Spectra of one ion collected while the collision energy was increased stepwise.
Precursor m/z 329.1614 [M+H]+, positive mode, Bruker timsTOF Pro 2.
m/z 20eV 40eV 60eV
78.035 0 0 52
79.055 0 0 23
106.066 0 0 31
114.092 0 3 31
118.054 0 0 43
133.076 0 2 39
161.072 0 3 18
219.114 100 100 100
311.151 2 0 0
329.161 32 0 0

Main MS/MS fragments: 219.114 C12H15N2O2+, 161.072 C9H9N2O+, 133.076 C8H9N2+, 118.054 C7H6N2+, 114.092 C6H12NO+, 79.055 C6H7+, 78.035 C5H4N+. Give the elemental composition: C17H20N4O3. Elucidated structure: CC1CN(c2ccc(C(=O)Nc3ncccc3O)cn2)CC(C)O1.
